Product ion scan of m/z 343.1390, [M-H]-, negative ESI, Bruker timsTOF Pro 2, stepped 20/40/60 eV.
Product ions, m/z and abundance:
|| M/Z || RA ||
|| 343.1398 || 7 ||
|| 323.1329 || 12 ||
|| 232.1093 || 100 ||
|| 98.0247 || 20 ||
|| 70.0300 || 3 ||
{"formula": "C15H19F3N4O2", "smiles": "Cn1ncc2c1CCCC2NC(=O)C1CC(=O)N(CC(F)(F)F)C1", "name": "N-(1-methyl-4,5,6,7-tetrahydro-1H-indazol-4-yl)-5-oxo-1-(2,2,2-trifluoroethyl)pyrrolidine-3-carboxamide"}
